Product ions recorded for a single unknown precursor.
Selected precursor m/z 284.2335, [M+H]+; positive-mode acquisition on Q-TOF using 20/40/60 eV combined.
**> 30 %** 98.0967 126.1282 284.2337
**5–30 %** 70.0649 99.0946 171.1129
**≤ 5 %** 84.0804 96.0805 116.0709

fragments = 171.1129 C8H15N2O2+; 126.1282 C8H16N+; 98.0967 C6H12N+; 70.0649 C4H8N+
formula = C15H29N3O2
groups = amide; alcohol; tertiary amine; piperidine; piperazine
smiles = CC(O)C(=O)N1CCN(CCC2CCCCN2C)CC1
